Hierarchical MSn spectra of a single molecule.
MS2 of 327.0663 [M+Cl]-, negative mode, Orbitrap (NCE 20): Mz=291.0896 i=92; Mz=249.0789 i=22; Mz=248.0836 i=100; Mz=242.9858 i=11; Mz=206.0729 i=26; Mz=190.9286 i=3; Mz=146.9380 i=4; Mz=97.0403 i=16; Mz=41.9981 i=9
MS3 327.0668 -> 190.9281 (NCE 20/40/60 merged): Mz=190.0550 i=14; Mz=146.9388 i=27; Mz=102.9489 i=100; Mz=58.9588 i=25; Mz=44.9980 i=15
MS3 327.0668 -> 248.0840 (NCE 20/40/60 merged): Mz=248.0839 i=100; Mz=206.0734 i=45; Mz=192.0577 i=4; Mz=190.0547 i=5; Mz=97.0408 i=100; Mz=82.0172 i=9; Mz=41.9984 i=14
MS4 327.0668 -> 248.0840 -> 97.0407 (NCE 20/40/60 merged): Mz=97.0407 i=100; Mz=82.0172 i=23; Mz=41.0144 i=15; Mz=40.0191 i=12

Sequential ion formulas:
C13H13ClFN4O3- -(CH2ClNO)-> C12H11FN3O2- -(C8H6FNO)-> C4H5N2O-
Provide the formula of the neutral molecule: C13H13FN4O3
Canonical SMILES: Cc1cc(NC(=O)CNc2ccc(F)c(C(N)=O)c2)no1
